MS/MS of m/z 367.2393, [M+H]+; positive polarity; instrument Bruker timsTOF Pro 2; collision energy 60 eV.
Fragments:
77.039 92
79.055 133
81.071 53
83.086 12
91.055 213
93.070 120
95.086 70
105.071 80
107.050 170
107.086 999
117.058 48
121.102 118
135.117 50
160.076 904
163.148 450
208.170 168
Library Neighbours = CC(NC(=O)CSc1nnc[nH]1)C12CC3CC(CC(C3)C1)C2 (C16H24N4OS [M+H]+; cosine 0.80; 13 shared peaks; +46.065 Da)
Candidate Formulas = C23H30N2O2 (+3.5 ppm), C15H34N4O4S (+5.3 ppm), C18H31ClN6 (+5.9 ppm), C28H30 (-7.4 ppm); 30 CHNOPSFCl formulas within 10 ppm
Formula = C23H30N2O2
Smiles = Cc1cccc2oc(CCNC(=O)C34CC5CC(C)(CC(C)(C5)C3)C4)nc12
